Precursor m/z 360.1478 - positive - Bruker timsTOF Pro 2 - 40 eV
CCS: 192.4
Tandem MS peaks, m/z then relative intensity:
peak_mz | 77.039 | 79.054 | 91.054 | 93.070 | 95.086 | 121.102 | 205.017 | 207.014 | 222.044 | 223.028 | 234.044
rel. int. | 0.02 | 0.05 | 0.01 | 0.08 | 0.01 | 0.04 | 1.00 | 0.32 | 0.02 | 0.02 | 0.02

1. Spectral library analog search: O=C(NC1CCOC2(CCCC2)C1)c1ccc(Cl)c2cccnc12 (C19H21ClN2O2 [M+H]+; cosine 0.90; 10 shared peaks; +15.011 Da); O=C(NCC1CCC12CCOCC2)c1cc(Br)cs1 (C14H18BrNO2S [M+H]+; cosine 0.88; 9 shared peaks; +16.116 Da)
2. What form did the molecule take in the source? [M+H]+
3. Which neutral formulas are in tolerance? C19H22ClN3O2 (+1.3 ppm), C13H24ClF2N3O4 (-5.1 ppm), C12H19ClFN9O (+5.6 ppm), C24H22ClN (-9.9 ppm); 69 CHNOPSFCl formulas within 10 ppm
4. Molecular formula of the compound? C19H22ClN3O2
5. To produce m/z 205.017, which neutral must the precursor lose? C9H17NO
6. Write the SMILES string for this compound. O=C(c1cn(-c2cccc(Cl)c2)cn1)N1CCC12CCC(CO)CC2
7. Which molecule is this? {1-[1-(3-chlorophenyl)-1H-imidazole-4-carbonyl]-1-azaspiro[3.5]nonan-7-yl}methanol
